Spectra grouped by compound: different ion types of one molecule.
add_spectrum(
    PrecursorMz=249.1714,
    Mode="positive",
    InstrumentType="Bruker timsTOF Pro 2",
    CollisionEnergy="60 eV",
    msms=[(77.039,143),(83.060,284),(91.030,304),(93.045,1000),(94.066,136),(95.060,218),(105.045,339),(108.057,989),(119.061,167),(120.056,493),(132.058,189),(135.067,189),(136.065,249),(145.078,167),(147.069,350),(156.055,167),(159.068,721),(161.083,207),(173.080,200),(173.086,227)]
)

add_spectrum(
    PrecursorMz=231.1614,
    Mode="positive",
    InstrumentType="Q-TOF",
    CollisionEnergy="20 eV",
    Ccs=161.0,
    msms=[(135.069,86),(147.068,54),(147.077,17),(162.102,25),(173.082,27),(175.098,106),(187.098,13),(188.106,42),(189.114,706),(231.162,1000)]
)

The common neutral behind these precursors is 248.1641 from 249.1714 as [M+H]+, 248.1647 from 231.1614 as [M+H-H2O]+.
formula: C13H20N4O
fragments: from the [M+H]+ precursor, 159.068 C8H7N4+, 147.069 C7H7N4+, 120.056 C6H6N3+, 93.045 C5H5N2+, 91.030 C5H3N2+
smiles: CCCN(CC(C)(C)O)c1nc(C)cc(C#N)n1
